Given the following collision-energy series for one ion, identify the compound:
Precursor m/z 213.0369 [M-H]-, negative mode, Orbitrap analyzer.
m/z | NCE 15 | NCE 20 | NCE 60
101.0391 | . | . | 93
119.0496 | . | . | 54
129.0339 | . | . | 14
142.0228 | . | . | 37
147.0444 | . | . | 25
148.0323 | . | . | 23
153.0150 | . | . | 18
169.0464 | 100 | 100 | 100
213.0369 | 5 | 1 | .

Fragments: 169.0464 C9H7F2O-; 153.0150 C8H3F2O-; 148.0323 C9H5FO-; 147.0444 C9H7O2-; 129.0339 C9H5O-; 119.0496 C8H7O-
Formula: C10H8F2O3
Smiles: O=C(O)C1COc2c(F)cc(F)cc2C1
Name: 6,8-difluoro-3,4-dihydro-2H-1-benzopyran-3-carboxylic acid
